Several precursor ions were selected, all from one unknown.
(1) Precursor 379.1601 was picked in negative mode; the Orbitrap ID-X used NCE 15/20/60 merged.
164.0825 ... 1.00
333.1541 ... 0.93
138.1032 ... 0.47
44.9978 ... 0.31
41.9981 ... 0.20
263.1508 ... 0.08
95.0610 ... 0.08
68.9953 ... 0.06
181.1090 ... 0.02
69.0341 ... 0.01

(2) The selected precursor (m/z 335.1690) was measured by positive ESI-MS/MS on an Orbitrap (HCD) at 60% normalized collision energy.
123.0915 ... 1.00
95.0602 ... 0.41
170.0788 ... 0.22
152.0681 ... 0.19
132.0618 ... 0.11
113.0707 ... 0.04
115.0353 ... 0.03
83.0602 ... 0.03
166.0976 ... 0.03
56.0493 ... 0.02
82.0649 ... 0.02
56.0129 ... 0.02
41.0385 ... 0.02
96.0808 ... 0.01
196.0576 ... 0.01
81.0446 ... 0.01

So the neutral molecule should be 334.1619 from 379.1601 as [M+HCOO]-, 334.1617 from 335.1690 as [M+H]+.
Question: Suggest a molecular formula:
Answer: C14H21F3N4O2
Question: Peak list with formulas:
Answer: from the [M+HCOO]- precursor, 333.1541 C14H20F3N4O2-; 263.1508 C13H19N4O2-; 164.0825 C8H10N3O-; 138.1032 C7H12N3-; 41.9981 CNO-
Question: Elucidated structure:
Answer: Cc1cc(CC(C)NC(=O)N2CCC(O)(C(F)(F)F)CC2)n[nH]1
